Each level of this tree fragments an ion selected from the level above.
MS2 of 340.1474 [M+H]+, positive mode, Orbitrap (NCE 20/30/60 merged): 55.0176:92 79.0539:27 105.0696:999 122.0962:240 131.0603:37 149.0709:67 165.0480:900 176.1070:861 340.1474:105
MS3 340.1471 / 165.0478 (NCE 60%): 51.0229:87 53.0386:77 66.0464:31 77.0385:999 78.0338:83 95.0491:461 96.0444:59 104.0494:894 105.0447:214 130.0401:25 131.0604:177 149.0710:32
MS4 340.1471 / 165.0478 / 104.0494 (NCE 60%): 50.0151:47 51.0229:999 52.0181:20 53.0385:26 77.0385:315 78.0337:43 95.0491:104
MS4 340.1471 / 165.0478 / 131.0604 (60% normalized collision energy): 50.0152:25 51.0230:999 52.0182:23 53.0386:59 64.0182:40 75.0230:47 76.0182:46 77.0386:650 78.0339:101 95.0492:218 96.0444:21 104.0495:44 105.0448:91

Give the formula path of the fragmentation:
C19H22N3OS+, minus C11H13NO gives C8H9N2S+, minus CH3NS gives C7H6N+
C19H22N3OS+, minus C11H13NO gives C8H9N2S+, minus H2S gives C8H7N2+
Empirical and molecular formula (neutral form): C19H21N3OS
Identify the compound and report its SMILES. Cc1cc(C)c(C#N)c(SCCC(=O)NCCc2ccccc2)n1
